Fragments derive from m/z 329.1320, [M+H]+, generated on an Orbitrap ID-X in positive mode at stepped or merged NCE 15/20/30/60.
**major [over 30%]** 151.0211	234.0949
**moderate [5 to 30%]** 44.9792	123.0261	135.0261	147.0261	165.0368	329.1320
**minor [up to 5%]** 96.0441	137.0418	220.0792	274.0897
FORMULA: C18H20N2O2S
SMILES: O=C(c1ccccc1SC)N1CCCC(Oc2ccncc2)C1
